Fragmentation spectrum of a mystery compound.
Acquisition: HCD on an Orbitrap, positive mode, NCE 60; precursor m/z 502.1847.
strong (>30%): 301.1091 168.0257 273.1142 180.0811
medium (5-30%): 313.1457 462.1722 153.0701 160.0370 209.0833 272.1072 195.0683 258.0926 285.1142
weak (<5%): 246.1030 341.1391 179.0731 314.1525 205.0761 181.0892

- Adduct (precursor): [M+H]+
- So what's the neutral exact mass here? 501.1776
- Elemental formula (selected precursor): C28H23F3N5O+
- Which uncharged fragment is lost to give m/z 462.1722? F2H2
- Anyone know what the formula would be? C28H22F3N5O
- What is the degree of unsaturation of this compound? 19
- Enter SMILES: Cc1ccc(C(=O)Nc2cccc(C(F)(F)F)c2)cc1-c1ccc2c(-c3cnn(C4CC4)c3)n[nH]c2c1
- Title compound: FGFR1/DDR2 inhibitor 1
